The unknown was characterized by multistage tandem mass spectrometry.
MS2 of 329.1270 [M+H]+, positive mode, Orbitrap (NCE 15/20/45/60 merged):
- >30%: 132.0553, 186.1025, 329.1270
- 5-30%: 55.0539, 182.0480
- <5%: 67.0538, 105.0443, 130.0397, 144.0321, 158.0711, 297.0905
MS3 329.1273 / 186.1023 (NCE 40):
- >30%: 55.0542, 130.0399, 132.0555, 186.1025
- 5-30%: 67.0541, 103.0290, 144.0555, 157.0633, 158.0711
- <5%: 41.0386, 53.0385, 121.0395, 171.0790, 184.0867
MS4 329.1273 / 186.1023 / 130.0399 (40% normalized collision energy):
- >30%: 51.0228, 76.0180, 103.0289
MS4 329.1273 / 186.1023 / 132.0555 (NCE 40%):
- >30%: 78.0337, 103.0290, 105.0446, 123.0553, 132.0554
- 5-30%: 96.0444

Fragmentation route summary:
C16H18ClN6+, minus C5H6ClN3 gives C11H12N3+, minus C4H8 gives C7H4N3+
C16H18ClN6+, minus C5H6ClN3 gives C11H12N3+, minus C4H6 gives C7H6N3+
- Which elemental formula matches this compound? C16H17ClN6
- What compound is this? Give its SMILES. CN(c1ncc(Cl)cn1)C1CCN(c2ccnc(C#N)c2)CC1
- Name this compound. 4-{4-[(5-chloropyrimidin-2-yl)(methyl)amino]piperidin-1-yl}pyridine-2-carbonitrile
